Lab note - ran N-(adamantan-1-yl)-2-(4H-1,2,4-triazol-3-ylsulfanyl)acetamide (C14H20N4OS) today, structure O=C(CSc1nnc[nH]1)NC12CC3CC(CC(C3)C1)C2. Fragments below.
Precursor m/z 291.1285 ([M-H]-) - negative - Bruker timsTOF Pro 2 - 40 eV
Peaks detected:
#	Product m/z	I	assignment
1	70.984	8	C2HNS-
2	98.990	100
3	99.998	80	C2H2N3S-
4	111.998	47	C3H2N3S-
5	112.982	6
6	114.014	11	C3H4N3S-
7	139.993	97	C4H2N3OS-
8	217.146	6
9	222.096	5	C12H16NOS-
10	291.129	50	C14H19N4OS-
Collision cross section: 170.5
